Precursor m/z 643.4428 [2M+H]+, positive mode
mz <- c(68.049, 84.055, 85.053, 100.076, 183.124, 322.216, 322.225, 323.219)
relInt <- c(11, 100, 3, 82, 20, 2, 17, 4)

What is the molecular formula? C16H27N5O2
Elemental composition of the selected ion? C32H55N10O4+
What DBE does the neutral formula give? 6
Structure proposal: COC1CC(c2nncn2C)N(C(=O)NC(C)C2CCCC2)C1
MS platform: Bruker timsTOF Pro 2
Collision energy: 60 eV
CCS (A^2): 252.2
